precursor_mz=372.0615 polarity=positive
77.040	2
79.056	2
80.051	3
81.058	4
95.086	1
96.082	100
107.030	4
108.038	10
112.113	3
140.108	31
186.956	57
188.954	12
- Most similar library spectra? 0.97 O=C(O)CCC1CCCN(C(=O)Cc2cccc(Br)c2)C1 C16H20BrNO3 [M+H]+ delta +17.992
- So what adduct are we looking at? [M+H]+
- Exact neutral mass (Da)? 371.0532
- From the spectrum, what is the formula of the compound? C16H19BrFNO3
- Connectivity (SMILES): O=C(O)CCC1CCCN(C(=O)Cc2ccc(F)c(Br)c2)C1
- Structure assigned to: 3-{1-[2-(3-bromo-4-fluorophenyl)acetyl]piperidin-3-yl}propanoic acid
- MS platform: Bruker timsTOF Pro 2
- CE: 60 eV
- Collision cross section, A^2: 173.4
